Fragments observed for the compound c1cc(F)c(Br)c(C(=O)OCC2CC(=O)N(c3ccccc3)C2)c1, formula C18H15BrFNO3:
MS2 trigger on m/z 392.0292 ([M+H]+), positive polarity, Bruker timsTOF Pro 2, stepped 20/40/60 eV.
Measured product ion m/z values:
392.030 54% / 200.936 100% / 174.092 16% / 172.940 15% / 146.097 7% / 132.045 4% / 130.066 3% / 106.066 22% / 104.050 5% / 94.022 3% / 77.039 4%
CCS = 175.2
